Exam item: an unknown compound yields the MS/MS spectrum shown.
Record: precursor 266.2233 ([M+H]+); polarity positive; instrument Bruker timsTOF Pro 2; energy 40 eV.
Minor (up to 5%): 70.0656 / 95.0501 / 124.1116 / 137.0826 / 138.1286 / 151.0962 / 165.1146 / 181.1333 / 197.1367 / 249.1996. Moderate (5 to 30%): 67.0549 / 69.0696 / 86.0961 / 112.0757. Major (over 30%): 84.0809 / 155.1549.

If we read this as [M+H]+, the neutral should be 266.2233 - 1.0073 = 265.2160 Da.
3 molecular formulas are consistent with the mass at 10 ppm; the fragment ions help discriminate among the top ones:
C12H28FN3O2 -2.0 ppm, 6%
C15H27N3O +2.3 ppm, 97%
C8H24FN9 +8.1 ppm, 63%
The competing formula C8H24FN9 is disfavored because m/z 155.1549, explained by C15H27N3O as C9H19N2+, is not a subformula ion of it.
Result: C15H27N3O explains the most MS/MS signal at +2.3 ppm, RDBE 4.
Fragment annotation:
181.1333 C10H17N2O+, loss of C5H11N
155.1549 C9H19N2+, loss of C6H9NO
112.0757 C6H10NO+, loss of C9H18N2
95.0501 C6H7O+, loss of C9H21N3
86.0961 C5H12N+, loss of C10H16N2O
84.0809 C5H10N+, loss of C10H18N2O
69.0696 C5H9+, loss of C10H19N3O
67.0549 C5H7+, loss of C10H21N3O
Fragmentation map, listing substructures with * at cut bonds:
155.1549 *N1CCC(CN2CCCC2)C1
112.0757 *C(=O)C1CCCC1N
95.0501 *C(=O)C1CCCC1*
69.0696 *C1CCCC1*
Formula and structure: C15H27N3O; NC1CCCC1C(=O)N1CCC(CN2CCCC2)C1
